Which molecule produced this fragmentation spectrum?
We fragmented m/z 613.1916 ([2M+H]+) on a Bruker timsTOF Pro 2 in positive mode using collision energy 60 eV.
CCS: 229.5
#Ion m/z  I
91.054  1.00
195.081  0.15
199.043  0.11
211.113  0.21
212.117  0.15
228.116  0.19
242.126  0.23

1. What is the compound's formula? C16H18O4S
2. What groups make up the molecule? methoxy, benzene ring
3. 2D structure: O=S(=O)(Cc1ccccc1)c1cc(OC)c(OC)cc1C
